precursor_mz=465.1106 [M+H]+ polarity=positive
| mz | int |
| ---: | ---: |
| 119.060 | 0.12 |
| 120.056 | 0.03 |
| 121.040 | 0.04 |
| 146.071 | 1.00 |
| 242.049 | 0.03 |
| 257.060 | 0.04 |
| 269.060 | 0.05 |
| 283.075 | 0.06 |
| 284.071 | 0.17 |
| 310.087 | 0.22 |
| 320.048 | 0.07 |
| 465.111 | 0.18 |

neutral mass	464.1031
formula	C22H18Cl2N8
smiles	Cc1cnc(-c2cnc(NCCNc3ccc(C#N)cn3)nc2-c2ccc(Cl)cc2Cl)[nH]1
instrument	Orbitrap ID-X
collision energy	merged NCE 20/45/60
